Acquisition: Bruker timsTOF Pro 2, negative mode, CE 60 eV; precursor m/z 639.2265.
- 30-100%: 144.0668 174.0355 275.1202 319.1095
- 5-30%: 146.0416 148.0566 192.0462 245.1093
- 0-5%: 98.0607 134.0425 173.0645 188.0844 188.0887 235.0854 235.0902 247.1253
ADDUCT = [2M-H]-
NEUTRAL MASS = 320.1172
FORMULA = C16H17FN2O4
GROUPS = carboxylic acid; amide; benzene ring; indole; morpholine; aryl fluoride
SMILES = OC(=O)CC1CN(C(=O)Cc2c[nH]c3cc(F)ccc23)CCO1
